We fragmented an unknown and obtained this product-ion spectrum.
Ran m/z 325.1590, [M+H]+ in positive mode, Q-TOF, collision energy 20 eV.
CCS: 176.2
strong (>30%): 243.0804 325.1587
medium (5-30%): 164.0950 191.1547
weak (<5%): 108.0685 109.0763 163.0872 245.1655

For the [M+H]+ case the neutral comes to 325.1590 - 1.0073 = 324.1517 Da.
Formula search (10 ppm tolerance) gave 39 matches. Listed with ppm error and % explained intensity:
C14H29O4PS -2.1 ppm, 100%
C14H18F2N6O +2.2 ppm, 100%
C16H24N2O3S +3.0 ppm, 100%
C14H26FO5P +4.7 ppm, 100%
C17H25O4P +8.3 ppm, 100%
C16H24N2O3S and C17H25O4P tie on the fragments. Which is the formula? C16H24N2O3S (+3.0 ppm, RDBE 6).
Interpreting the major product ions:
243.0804 C10H15N2O3S+, loss of C6H10
191.1547 C12H19N2+, loss of C4H6O3S
164.0950 C9H12N2O+, loss of C7H13O2S
Interpreted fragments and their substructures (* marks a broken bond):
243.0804 *N=c1cc(C)ccn1C(=O)C(C)S(C)(=O)=O
191.1547 *n1ccc(C)cc1=NC1CCCCC1
164.0950 *N=c1cc(C)ccn1C(=O)C(*)C
ID: Cc1ccn(C(=O)C(C)S(C)(=O)=O)c(=NC2CCCCC2)c1  FORMULA: C16H24N2O3S
